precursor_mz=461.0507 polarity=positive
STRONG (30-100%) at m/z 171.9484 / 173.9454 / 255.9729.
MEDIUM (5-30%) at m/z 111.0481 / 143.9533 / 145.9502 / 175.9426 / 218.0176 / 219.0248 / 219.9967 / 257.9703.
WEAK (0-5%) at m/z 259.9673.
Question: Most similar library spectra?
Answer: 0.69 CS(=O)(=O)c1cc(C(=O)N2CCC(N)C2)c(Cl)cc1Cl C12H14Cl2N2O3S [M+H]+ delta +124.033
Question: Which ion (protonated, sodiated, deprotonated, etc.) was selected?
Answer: [M+H]+
Question: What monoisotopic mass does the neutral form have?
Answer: 460.0427
Question: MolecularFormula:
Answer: C19H19Cl2FN2O4S
Question: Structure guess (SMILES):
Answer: CC1CN(C(=O)c2cc(S(=O)(=O)Nc3ccccc3F)c(Cl)cc2Cl)CC(C)O1
Question: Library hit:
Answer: 2,4-dichloro-5-(2,6-dimethylmorpholine-4-carbonyl)-N-(2-fluorophenyl)benzene-1-sulfonamide
Question: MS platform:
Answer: Bruker timsTOF Pro 2
Question: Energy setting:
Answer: 60 eV
Question: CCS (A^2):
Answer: 197.8
